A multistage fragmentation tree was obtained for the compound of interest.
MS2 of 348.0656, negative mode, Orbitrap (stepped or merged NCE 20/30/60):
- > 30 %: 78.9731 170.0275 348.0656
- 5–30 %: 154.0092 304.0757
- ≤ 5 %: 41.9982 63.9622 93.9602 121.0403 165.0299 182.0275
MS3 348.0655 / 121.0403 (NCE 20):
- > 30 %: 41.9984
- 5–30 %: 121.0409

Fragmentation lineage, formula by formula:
C15H14N3O5S-, minus C9H9NO4S gives C6H5N2O-
{"adduct": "[M-H]-", "formula": "C15H15N3O5S", "smiles": "NS(=O)(=O)c1ccc(CCNC(=O)c2ccnc(C(=O)O)c2)cc1"}
